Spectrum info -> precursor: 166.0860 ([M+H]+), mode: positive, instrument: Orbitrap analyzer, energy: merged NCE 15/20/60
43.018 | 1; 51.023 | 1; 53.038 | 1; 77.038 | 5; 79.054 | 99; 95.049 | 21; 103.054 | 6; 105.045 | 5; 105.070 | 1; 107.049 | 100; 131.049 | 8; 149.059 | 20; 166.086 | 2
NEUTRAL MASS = 165.0790
FORMULA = C9H11NO2
NEUTRAL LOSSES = H3N (ammonia) to 149.059
SMILES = NC(CC(=O)O)c1ccccc1
